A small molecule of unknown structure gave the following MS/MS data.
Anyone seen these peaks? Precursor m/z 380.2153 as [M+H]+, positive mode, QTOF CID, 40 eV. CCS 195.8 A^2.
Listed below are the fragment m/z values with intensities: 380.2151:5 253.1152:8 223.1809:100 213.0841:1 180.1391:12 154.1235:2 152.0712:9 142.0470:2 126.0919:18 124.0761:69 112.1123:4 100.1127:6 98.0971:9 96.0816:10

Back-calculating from [M+H]+, 380.2153 - 1.0073 yields a neutral mass of 379.2080 Da.
45 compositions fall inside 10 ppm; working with C20H27F2N3O2 (+2.3 ppm; RDBE 8).
Annotated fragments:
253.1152 C13H15F2N2O+, loss of C7H13NO
223.1809 C13H23N2O+, loss of C7H5F2NO
152.0712 C8H10NO2+, loss of C12H18F2N2
126.0919 C7H12NO+, loss of C13H16F2N2O
124.0761 C7H10NO+, loss of C13H18F2N2O
112.1123 C7H14N+, loss of C13H14F2N2O2
100.1127 C6H14N+, loss of C14H14F2N2O2
98.0971 C6H12N+, loss of C14H16F2N2O2
96.0816 C6H10N+, loss of C14H18F2N2O2
Correct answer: O=C(CN1CCC(C(=O)N2CCCCCC2)CC1)Nc1cc(F)ccc1F with formula C20H27F2N3O2
